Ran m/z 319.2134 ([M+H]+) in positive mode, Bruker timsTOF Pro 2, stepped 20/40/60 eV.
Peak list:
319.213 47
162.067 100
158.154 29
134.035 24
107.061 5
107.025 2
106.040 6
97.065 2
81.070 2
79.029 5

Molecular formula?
C17H26N4O2
Structural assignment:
CCCN(CC1CCCCO1)C(=O)Nc1cnc(C2CC2)nc1
What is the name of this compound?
1-(2-cyclopropylpyrimidin-5-yl)-3-[(oxan-2-yl)methyl]-3-propylurea
